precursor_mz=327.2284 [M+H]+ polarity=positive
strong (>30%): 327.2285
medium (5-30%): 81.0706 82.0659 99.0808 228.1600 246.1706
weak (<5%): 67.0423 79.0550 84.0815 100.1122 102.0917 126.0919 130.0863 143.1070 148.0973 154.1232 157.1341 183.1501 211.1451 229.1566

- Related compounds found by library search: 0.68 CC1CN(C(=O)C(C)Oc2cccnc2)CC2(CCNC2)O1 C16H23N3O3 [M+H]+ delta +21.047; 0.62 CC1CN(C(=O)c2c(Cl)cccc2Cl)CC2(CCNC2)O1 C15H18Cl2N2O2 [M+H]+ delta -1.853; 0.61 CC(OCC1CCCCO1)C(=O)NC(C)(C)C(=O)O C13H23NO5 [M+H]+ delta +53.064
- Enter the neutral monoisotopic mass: 326.2206
- Possible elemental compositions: C17H30N2O4 (+1.7 ppm), C15H27FN6O (-5.9 ppm), C18H31FN2S (+5.9 ppm), C15H29F3N2O2 (+9.2 ppm); 18 CHNOPSFCl formulas within 10 ppm
- Give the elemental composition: C17H30N2O4
- What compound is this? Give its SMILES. N1CCC2(C1)CN(C(=O)C(C)OCC1CCCCO1)CC(C)O2
- Substance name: 1-{7-methyl-6-oxa-2,9-diazaspiro[4.5]decan-9-yl}-2-[(oxan-2-yl)methoxy]propan-1-one
- MS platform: Bruker timsTOF Pro 2
- CE: stepped 20/40/60 eV
- Collision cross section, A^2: 176.6
